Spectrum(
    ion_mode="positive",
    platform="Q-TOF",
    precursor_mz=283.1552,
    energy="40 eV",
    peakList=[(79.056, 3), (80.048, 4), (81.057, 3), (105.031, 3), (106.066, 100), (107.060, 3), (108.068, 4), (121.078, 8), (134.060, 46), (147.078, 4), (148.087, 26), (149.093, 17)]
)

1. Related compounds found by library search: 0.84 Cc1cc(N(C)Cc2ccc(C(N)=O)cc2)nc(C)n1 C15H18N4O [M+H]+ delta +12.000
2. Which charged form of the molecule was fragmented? [M+H]+
3. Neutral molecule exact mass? 282.1481
4. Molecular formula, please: C16H18N4O
5. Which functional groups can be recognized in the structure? amide, tertiary amine, benzene ring, pyrimidine
6. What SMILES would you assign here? Cc1ncc2c(n1)CN(Cc1ccc(C(N)=O)cc1)CC2
